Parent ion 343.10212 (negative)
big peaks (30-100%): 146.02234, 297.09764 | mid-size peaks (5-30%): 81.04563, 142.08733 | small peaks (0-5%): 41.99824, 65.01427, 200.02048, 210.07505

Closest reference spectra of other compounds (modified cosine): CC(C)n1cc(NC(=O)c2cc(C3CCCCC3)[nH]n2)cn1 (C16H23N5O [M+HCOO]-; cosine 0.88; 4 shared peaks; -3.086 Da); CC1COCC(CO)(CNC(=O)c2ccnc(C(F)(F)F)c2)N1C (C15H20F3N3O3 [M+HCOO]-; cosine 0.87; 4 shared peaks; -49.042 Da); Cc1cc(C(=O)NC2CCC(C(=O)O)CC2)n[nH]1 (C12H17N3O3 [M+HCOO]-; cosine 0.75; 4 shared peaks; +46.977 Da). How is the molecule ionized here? [M+HCOO]-. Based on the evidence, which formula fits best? C13H13F3N4O. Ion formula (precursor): C14H14F3N4O3-. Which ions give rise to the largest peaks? 297.09764 C13H12F3N4O-, 146.02234 C6H3F3N-, 81.04563 C4H5N2-. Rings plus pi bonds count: 8. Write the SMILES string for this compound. c1(C(=O)NC(C)c2ccc(C(F)(F)F)nc2)cc(C)[nH]n1. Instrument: Orbitrap ID-X. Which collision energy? NCE 15/20/60 merged.
